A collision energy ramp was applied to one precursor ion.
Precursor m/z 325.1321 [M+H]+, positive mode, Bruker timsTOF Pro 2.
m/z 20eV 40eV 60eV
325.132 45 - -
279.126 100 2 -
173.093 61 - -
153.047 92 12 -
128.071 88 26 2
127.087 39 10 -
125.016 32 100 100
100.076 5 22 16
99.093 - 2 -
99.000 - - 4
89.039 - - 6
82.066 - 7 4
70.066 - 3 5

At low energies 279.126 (C15H20ClN2O+) dominates the spectrum; 125.016 (C7H6Cl+) does so at high energies.
FRAGMENTS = 279.126 C15H20ClN2O+, 173.093 C7H13N2O3+, 153.047 C9H10Cl+, 128.071 C6H10NO2+, 127.087 C6H11N2O+, 125.016 C7H6Cl+, 100.076 C5H10NO+
FORMULA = C16H21ClN2O3
SMILES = CCC(NC(=O)CN1CCCC1C(=O)O)c1ccc(Cl)cc1
NAME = (2R)-1-({[1-(4-chlorophenyl)propyl]carbamoyl}methyl)pyrrolidine-2-carboxylic acid
